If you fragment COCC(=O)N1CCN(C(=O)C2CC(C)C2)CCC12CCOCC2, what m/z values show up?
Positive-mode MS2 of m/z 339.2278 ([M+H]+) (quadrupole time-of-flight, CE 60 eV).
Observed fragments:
strong (over 30%): m/z 116.0713
medium (5 to 30%): m/z 79.0550 115.0871 81.0708 98.0610 140.1072 69.0705
weak (up to 5%): m/z 77.0405 91.0551
